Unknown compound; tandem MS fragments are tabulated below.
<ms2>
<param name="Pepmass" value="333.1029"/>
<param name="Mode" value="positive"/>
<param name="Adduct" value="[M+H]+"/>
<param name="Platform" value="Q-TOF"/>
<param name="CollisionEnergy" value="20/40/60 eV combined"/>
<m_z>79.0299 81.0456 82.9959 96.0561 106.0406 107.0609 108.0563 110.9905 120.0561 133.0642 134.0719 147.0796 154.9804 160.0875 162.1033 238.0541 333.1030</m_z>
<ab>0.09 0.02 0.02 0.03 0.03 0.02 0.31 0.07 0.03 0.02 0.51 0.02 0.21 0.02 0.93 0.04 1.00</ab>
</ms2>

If [M+H]+ is correct, the neutral compound is 333.1029 - 1.0073 = 332.0956 Da.
Elemental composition C15H16N4O3S (+4.0 ppm, RDBE 10), picked from 80 formulas within 10 ppm.
Identify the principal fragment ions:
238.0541 C11H12NO3S+, loss of C4H5N3
162.1033 C9H12N3+, loss of C6H5NO3S
154.9804 C6H3O3S+, loss of C9H14N4
134.0719 C7H8N3+, loss of C8H9NO3S
110.9905 C5H3OS+, loss of C10H14N4O2
108.0563 C5H6N3+, loss of C10H11NO3S
79.0299 C4H3N2+, loss of C11H14N2O3S
Fragment-to-structure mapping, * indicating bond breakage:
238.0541 *CCCC(C*)NC(=O)c1ccc(C(=O)O)s1
162.1033 *C1CCCN(c2ncccn2)C1
154.9804 *C(=O)c1ccc(C(=O)O)s1
79.0299 *c1ncccn1
Confirmed: C(=O)(NC1CCCN(c2ncccn2)C1)c1ccc(C(=O)O)s1 (C15H16N4O3S).
